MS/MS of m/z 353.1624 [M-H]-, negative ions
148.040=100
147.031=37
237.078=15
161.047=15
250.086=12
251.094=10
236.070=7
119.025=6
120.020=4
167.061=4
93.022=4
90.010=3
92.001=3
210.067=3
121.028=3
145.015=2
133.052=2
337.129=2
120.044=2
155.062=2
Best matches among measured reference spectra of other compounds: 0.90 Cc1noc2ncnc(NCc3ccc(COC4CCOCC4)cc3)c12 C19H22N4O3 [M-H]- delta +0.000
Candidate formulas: C19H22N4O3 (+1.4 ppm), C19H22F4N2 (-6.3 ppm), C19H25ClF2N2 (+6.3 ppm), C14H20F2N8O (-8.9 ppm); 54 CHNOPSFCl formulas within 10 ppm
What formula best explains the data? C19H22N4O3
For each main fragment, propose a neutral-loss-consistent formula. 251.094 C14H11N4O-; 237.078 C13H9N4O-; 161.047 C7H5N4O-; 147.031 C6H3N4O-; 119.025 C6H3N2O-
Output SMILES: Cc1noc2ncnc(NCc3cccc(COC4CCOCC4)c3)c12
Instrument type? Bruker timsTOF Pro 2
Energy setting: 60 eV
Collision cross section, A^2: 187.2
